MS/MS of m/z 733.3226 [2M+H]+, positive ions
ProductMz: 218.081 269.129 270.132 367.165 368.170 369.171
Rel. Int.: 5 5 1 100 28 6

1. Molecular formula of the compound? C21H22N2O4
2. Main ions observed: 367.165 C21H23N2O4+, 269.129 C16H17N2O2+, 218.081 C12H12NO3+
3. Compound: N-[3-(7-hydroxy-1,2,3,4-tetrahydroisoquinoline-2-carbonyl)phenyl]oxolane-2-carboxamide
4. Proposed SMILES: O=C(Nc1cccc(C(=O)N2CCc3ccc(O)cc3C2)c1)C1CCCO1
5. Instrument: Bruker timsTOF Pro 2
6. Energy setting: 40 eV
7. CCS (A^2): 262.1
